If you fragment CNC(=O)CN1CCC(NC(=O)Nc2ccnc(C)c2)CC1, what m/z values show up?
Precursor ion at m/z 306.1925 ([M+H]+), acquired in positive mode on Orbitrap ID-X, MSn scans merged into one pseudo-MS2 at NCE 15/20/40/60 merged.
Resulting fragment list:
            mz    INTENSITY %          label
--------------------------------------------
        44.049             17         C2H6N+
        55.054             19          C4H7+
        96.081             48        C6H10N+
       109.076             16        C6H9N2+
       135.055             80       C7H7N2O+
       139.086             21      C7H11N2O+
       155.118             51      C8H15N2O+
       172.144            100      C8H18N3O+
